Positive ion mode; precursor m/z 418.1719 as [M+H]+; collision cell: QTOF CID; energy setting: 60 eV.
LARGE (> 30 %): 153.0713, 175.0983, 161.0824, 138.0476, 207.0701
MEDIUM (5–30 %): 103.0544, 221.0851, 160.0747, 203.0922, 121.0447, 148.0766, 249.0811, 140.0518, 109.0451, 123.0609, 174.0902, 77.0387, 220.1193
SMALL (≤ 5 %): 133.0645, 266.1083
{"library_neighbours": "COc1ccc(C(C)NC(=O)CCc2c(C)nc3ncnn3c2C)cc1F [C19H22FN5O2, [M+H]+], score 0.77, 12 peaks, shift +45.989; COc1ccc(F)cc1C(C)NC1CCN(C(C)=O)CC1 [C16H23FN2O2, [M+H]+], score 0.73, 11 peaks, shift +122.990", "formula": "C20H24FN5O2S", "groups": "amide, methoxy, thioether, benzene ring, pyrimidine, aryl fluoride", "smiles": "COc1ccc(C(C)NC(=O)CCc2c(C)nc3nc(SC)nn3c2C)cc1F"}
